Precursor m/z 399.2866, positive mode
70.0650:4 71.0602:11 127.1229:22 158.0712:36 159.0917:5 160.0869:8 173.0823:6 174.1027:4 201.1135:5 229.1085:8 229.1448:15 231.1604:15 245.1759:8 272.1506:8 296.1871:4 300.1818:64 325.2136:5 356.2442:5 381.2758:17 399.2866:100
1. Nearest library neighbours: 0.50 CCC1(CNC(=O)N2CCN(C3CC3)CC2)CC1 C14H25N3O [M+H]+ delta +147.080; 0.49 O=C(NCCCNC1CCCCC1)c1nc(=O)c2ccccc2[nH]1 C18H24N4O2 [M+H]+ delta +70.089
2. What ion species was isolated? [M+H]+
3. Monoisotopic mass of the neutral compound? 398.2794
4. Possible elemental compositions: C22H34N6O (-0.2 ppm), C18H39FN2O6 (+0.3 ppm), C14H38N8O3S (+1.4 ppm), C21H39ClN4O (-4.8 ppm); 15 CHNOPSFCl formulas within 5 ppm
5. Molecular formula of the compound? C22H34N6O
6. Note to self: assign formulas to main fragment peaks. 300.1818 C16H22N5O+; 158.0712 C9H8N3+; 127.1229 C7H15N2+
7. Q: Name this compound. N,N-DIETHYL-5,7-DIMETHYL-2-[4-(2-METHYLPROPYL)PIPERAZINE-1-CARBONYL]PYRIDO[2,3-D]PYRIMIDIN-4-AMINE
8. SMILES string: c1(C)cc(C)nc2nc(C(=O)N3CCN(CC(C)C)CC3)nc(N(CC)CC)c12
9. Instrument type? Orbitrap ID-X
10. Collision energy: NCE 20/45/60 merged
